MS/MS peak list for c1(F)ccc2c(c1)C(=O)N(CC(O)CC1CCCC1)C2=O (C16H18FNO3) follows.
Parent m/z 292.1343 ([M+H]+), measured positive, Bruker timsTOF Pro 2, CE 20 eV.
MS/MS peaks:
67.0540:24.5
95.0838:5.7
109.1011:46.9
112.0569:4.1
166.0305:37.5
167.0272:3.9
178.0292:100.0
179.0382:3.1
181.0452:4.6
208.0404:2.4
256.1127:2.5
274.1240:31.4
Ion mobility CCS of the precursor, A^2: 166.8
